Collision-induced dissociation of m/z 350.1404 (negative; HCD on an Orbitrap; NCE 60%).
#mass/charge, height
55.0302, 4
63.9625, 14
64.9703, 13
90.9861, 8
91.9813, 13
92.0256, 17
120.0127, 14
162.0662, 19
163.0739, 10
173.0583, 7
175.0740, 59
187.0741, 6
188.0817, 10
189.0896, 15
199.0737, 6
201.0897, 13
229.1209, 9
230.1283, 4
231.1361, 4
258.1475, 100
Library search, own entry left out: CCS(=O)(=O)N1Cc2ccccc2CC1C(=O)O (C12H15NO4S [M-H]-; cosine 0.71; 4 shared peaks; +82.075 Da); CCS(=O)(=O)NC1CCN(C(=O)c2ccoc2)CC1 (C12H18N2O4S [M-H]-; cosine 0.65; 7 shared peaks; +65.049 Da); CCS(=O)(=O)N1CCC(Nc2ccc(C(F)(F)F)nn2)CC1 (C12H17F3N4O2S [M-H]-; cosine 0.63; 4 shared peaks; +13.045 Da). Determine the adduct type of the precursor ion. [M-H]-. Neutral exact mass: 351.1477. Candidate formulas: C14H21N7O2S (-0.2 ppm), C11H25ClF3N5S (+1.6 ppm), C11H19F2N7O4 (+2.9 ppm), C9H21F4N7OS (+3.5 ppm); 28 CHNOPSFCl formulas within 5 ppm. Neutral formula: C14H21N7O2S. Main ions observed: 258.1475 C12H16N7-; 189.0896 C8H9N6-; 175.0740 C7H7N6-; 120.0127 C3H6NO2S-; 92.0256 C4H2N3-. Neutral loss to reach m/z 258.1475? C2H4O2S. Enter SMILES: Cn1c(-c2ccn[nH]2)nnc1N1CCC(N2CCCS2(=O)=O)CC1.
